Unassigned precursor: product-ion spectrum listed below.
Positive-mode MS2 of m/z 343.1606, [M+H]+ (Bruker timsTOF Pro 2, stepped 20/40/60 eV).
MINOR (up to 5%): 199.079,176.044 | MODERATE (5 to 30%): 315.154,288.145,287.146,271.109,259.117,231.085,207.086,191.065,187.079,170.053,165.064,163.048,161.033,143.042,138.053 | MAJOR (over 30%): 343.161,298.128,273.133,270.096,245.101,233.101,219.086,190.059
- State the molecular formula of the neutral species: C13H17F3N8
- Candidate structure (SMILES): FC(F)(F)c1cc(N(C)C)nc(N2CCCC(c3nnn[nH]3)C2)n1
